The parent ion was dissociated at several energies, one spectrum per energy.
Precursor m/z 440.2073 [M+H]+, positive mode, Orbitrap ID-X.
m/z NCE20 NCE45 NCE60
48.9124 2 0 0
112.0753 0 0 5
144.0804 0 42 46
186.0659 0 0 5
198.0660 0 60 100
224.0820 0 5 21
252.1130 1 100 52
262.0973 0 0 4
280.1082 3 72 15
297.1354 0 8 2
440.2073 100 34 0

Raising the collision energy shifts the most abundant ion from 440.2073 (C26H26N5O2+) to 198.0660 (C11H8N3O+).
Main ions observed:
280.1082 C16H14N3O2+; 252.1130 C15H14N3O+; 224.0820 C13H10N3O+; 198.0660 C11H8N3O+; 144.0804 C10H10N+
From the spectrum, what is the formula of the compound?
C26H25N5O2
What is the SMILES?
O=C(NCCc1c[nH]c2ccccc12)C1CCN(c2ncnc3c2oc2ccccc23)CC1
